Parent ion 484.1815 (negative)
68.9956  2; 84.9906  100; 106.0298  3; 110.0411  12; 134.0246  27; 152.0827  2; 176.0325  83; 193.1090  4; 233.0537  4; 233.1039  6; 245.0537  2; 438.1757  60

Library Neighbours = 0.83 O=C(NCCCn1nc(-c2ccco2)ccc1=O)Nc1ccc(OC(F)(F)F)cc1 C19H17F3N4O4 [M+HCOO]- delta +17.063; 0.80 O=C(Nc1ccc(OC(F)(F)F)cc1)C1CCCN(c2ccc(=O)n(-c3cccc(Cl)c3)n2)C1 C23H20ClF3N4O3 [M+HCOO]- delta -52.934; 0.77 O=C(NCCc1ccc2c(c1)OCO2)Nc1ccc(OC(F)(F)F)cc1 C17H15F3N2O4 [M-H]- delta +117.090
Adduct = [M+HCOO]-
Candidate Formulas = C20H24F3N5O3 (+0.4 ppm), C20H32F3NO2S2 (+1.5 ppm), C20H27ClF5N3 (+4.4 ppm); 78 CHNOPSFCl formulas within 5 ppm
Formula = C20H24F3N5O3
Fragments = 438.1757 C20H23F3N5O3-, 233.1039 C11H13N4O2-, 176.0325 C7H5F3NO-, 134.0246 C7H4NO2-, 84.9906 CF3O-
Neutral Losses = CH2O2 (formic acid from the adduct) to 438.1757
Smiles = Cn1nc(C2CCN(CC(=O)Nc3ccc(OC(F)(F)F)cc3)CC2)n(C2CC2)c1=O
Instrument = Orbitrap ID-X, MSn scans merged into one pseudo-MS2
Collision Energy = NCE 15/20/40/60 merged
